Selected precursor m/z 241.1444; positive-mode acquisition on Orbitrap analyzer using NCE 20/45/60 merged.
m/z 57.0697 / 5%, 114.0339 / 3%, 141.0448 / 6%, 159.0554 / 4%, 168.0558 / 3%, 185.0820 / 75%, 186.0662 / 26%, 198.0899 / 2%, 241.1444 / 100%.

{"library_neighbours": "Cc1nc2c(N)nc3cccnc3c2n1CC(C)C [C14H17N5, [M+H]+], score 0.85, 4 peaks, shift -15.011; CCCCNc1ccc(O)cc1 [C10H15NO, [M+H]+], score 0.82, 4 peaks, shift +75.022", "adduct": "[M+H]+", "formula": "C14H16N4", "fragments": "185.0820 C10H9N4+, 57.0697 C4H9+", "diagnostic_ions": "57.0697 = butyl cation", "smiles": "c12ccccc1c1c(ncn1CC(C)C)c(N)n2", "name": "Imiquimod"}
